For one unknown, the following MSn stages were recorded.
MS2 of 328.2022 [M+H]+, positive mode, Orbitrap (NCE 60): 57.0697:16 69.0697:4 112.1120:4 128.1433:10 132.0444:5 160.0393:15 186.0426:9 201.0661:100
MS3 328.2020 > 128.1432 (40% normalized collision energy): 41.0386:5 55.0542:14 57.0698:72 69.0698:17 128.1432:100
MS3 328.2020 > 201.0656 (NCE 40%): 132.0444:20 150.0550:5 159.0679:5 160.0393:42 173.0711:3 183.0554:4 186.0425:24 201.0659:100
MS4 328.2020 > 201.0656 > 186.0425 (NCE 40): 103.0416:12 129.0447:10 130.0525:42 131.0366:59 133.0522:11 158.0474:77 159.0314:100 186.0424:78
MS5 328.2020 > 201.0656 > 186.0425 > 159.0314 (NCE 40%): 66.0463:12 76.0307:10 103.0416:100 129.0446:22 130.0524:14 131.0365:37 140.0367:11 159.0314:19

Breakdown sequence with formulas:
C19H26N3O2+ -(C11H8N2O2)-> C8H18N+
C19H26N3O2+ -(C8H17N)-> C11H9N2O2+ -(CH3)-> C10H6N2O2+ -(CHN)-> C9H5NO2+
formula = C19H25N3O2
smiles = Cn1ccc2ccc(NC(=O)N3CCC(C(C)(C)C)C3)cc2c1=O
